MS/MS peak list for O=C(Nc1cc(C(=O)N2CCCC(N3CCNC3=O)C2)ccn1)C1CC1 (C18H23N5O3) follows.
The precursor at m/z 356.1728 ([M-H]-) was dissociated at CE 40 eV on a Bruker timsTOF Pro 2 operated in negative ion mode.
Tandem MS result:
+++ over 30%: 161.071, 270.124, 288.145, 299.152, 313.167, 356.172
++ 5 to 30%: 93.046, 202.099, 245.142, 260.151, 288.154, 328.178
CCS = 186.8
